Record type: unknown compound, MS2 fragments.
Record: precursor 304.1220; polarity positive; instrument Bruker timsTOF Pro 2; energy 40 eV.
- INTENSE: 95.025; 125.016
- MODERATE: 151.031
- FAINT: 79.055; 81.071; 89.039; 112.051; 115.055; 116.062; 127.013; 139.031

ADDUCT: [M+H]+
PRECURSOR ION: C16H19ClN3O+
FRAGMENTS: 151.031 C9H8Cl+, 125.016 C7H6Cl+, 95.025 C4H3N2O+, 81.071 C6H9+
FORMULA: C16H18ClN3O
GROUPS: amide; benzene ring; pyrazole; aryl chloride
SMILES: O=C(NC(c1cccc(Cl)c1)C1CCCC1)c1cc[nH]n1
